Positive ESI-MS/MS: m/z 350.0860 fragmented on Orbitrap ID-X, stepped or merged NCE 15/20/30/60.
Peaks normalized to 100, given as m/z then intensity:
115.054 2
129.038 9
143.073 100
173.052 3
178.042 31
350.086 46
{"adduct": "[M+H]+", "fragments": "178.042 C10H9ClN+, 143.073 C10H9N+, 129.038 C6H5F2N+", "formula": "C17H14ClF2N3O", "smiles": "O=C(NCCc1c[nH]c2ccc(Cl)cc12)C(F)(F)c1cccnc1"}
